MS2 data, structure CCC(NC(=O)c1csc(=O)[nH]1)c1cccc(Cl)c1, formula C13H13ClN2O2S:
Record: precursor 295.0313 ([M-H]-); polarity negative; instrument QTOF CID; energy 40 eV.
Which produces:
65.9994 608
70.9840 78 C2HNS-
97.9955 107
99.9873 999 C3H2NOS-
141.9831 58
197.0332 49
222.9851 34
295.0330 36 C13H12ClN2O2S-
Ion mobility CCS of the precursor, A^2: 174.5
